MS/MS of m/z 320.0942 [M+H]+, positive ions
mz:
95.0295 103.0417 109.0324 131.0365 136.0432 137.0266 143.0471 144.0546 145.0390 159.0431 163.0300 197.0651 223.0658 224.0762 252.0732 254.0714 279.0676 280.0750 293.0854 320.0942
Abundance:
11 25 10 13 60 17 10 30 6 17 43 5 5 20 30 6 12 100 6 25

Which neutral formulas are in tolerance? C17H10FN5O (0.0 ppm), C9H17ClF3N5S (+7.5 ppm), C19H13NO4 (+7.7 ppm); 57 CHNOPSFCl formulas within 10 ppm
Provide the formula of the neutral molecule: C17H10FN5O
Which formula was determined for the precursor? C17H11FN5O+
Write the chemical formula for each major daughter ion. 280.0750 C15H9FN4O+; 279.0676 C15H8FN4O+; 95.0295 C6H4F+
Report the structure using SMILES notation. N#CCn1c(=O)n2nc(-c3cccc(F)c3)nc2c2ccccc21
Instrument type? Bruker timsTOF Pro 2
Collision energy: 40 eV
CCS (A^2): 174.8
